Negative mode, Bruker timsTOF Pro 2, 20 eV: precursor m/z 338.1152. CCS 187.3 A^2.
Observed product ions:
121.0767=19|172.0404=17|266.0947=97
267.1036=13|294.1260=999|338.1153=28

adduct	[M-H]-
neutral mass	339.1219
formula	C18H17N3O4
fragments	294.1260 C17H16N3O2-; 266.0947 C15H12N3O2-
groups	carboxylic acid; amide; benzene ring; furan; pyrazole
smiles	O=C(NCc1c(C(=O)O)oc2ccccc12)c1cnn(C2CCC2)c1
name	3-{[(1-cyclobutyl-1H-pyrazol-4-yl)formamido]methyl}-1-benzofuran-2-carboxylic acid
